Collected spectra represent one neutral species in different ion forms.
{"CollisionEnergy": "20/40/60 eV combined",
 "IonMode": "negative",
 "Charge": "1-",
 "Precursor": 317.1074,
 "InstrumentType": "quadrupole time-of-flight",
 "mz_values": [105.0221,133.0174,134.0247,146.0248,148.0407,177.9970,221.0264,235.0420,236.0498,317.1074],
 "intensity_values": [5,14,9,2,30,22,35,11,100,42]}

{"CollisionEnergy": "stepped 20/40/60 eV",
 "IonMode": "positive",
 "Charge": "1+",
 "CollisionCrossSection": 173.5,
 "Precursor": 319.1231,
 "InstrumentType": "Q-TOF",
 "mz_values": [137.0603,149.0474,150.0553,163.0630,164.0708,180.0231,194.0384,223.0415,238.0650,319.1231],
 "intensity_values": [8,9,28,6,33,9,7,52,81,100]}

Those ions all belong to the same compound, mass 318.1147 from 317.1074 as [M-H]-, 318.1158 from 319.1231 as [M+H]+.
1. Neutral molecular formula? C15H18N4O2S
2. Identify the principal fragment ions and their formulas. from the [M-H]- precursor, 236.0498 C10H10N3O2S-; 235.0420 C10H9N3O2S-; 221.0264 C9H7N3O2S-
3. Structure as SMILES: COc1ccc(-c2nnc(SC(C)CCC#N)[nH]2)c(OC)c1
